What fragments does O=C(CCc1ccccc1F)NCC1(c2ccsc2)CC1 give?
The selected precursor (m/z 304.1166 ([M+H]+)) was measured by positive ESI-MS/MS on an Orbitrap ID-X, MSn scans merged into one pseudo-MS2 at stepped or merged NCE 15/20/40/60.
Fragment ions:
**major** 97.011 [C5H5S+]; 109.045 [C7H6F+]; 154.068 [C8H12NS+]
**moderate** 53.039 [C4H5+]; 56.049 [C3H6N+]; 70.065 [C4H8N+]; 80.049 [C5H6N+]; 83.029; 99.026; 103.054 [C8H7+]; 109.010 [C6H5S+]; 123.060 [C8H8F+]; 125.029 [C6H7NS+]; 137.042 [C8H9S+]; 168.082 [C9H11FNO+]; 304.117 [C17H19FNOS+]
